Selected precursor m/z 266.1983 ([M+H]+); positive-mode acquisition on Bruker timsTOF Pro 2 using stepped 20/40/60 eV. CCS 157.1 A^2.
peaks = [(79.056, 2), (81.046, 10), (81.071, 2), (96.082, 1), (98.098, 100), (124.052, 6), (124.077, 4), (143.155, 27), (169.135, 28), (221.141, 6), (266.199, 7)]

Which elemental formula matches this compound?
C13H23N5O
Fragment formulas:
221.141 C11H17N4O+, 169.135 C9H17N2O+, 143.155 C8H19N2+, 124.077 C7H10NO+, 124.052 C5H6N3O+, 98.098 C6H12N+, 81.046 C4H5N2+
Sum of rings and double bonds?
5
Structural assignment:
CN(C)CC1CCN(C(=O)NCc2cc[nH]n2)CC1
Identify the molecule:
4-[(dimethylamino)methyl]-N-[(1H-pyrazol-3-yl)methyl]piperidine-1-carboxamide
